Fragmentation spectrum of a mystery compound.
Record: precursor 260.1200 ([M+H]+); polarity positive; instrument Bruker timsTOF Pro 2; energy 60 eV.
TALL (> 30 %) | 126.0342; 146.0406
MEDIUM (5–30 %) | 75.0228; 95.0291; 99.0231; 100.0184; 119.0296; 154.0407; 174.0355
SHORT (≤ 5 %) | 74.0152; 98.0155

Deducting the [M+H]+ adduct from the precursor gives 260.1200 - 1.0073 = 259.1127 Da.
15 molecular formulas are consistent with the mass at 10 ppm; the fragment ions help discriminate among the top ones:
C14H14FN3O +2.4 ppm, 100%
C14H17N3S -6.2 ppm, 56%
C17H13N3 +6.9 ppm, 56%
C7H11F2N9 +8.4 ppm, 92%
Only C14H14FN3O explains m/z 174.0355, assigning it to C10H5FNO+; C7H11F2N9 does not.
Given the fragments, C14H14FN3O is the most plausible formula (+2.4 ppm; RDBE 9).
The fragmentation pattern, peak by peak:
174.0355 C10H5FNO+, loss of C4H10N2
146.0406 C9H5FN+, loss of C5H10N2O
126.0342 C9H4N+, loss of C5H11FN2O
Each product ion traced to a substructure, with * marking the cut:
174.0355 *C(=O)c1cc(F)cc2cccnc12
146.0406 *c1cc(F)cc2cccnc12
126.0342 *c1cc(*)c2ncccc2c1
The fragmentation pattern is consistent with c1(C(=O)N2CCNCC2)cc(F)cc2cccnc12, formula C14H14FN3O.
